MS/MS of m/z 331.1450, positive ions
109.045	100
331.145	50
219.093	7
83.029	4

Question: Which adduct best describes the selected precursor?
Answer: [M+H]+
Question: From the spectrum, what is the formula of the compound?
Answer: C18H19FN2O3
Question: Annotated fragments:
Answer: 219.093 C12H12FN2O+, 109.045 C7H6F+
Question: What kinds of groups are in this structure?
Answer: amide; benzene ring; pyridine; aryl fluoride
Question: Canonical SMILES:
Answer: O=C(Nc1ccc(=O)n(Cc2cccc(F)c2)c1)C1CCCOC1
Question: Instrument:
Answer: Orbitrap ID-X
Question: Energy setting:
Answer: merged NCE 15/20/60
